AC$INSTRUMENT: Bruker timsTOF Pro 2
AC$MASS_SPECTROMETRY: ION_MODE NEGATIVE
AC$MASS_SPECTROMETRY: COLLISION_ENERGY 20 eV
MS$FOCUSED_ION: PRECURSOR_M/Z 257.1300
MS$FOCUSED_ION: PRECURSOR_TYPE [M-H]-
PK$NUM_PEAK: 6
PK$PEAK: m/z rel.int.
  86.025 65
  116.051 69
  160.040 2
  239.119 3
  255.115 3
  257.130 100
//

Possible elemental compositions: C7H20ClFN6O (+0.6 ppm), C15H18N2O2 (+1.7 ppm), C10H19ClN6 (+5.1 ppm), C9H20F2N2O4 (-7.1 ppm); 13 CHNOPSFCl formulas within 10 ppm
Molecular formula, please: C15H18N2O2
Best-matching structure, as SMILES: O=C(NCCO)c1cc2ccccc2n1CC1CC1
